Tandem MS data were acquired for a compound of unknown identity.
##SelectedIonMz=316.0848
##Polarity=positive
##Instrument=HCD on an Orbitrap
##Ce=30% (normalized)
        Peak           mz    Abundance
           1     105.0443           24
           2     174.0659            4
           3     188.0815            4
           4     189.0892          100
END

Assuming [M+H]+, subtracting the adduct gives 316.0848 - 1.0073 = 315.0775 Da for the neutral.
Taking C16H14ClN3O2 from the 25 candidates at 5 ppm (+0.2 ppm error, RDBE 11).
Here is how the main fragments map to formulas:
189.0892 C10H11N3O+, loss of C6H4ClO
188.0815 C10H10N3O+, loss of C6H5ClO
174.0659 C9H8N3O+, loss of C7H7ClO
Matched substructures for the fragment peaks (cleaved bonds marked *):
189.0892 *C(C)(C)c1nc(-c2ccncc2)no1
188.0815 *C(C)(C)c1nc(-c2ccncc2)no1
Verdict: CC(C)(Oc1ccc(Cl)cc1)c1nc(-c2ccncc2)no1 (formula C16H14ClN3O2).
